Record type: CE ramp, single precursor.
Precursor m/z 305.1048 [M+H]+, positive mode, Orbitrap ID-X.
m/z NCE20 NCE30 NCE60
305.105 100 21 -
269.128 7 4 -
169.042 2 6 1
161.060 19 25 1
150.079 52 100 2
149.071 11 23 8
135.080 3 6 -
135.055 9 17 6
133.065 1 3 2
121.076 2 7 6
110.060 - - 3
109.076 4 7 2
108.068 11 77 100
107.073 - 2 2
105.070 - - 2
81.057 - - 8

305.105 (C16H18ClN2O2+) is most intense at low collision energy but is overtaken by 108.068 (C6H8N2+) at high collision energy.
{"fragments": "161.060 C10H9O2+; 150.079 C8H10N2O+; 149.071 C8H9N2O+; 135.055 C7H7N2O+; 108.068 C6H8N2+", "formula": "C16H17ClN2O2", "smiles": "Cc1cc(C)c(OCC(=O)Nc2cccc(C)n2)c(Cl)c1"}
